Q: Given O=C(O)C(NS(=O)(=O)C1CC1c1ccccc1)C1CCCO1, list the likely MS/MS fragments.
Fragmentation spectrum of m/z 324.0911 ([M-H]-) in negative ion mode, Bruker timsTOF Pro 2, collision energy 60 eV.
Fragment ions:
117.0715 100
63.9625 97
100.0762 65
98.0613 60
181.0333 47
79.9812 26
115.0551 21
64.9702 11
96.0451 6
115.0121 6
115.0650 5
163.0197 5
CCS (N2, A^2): 174.4
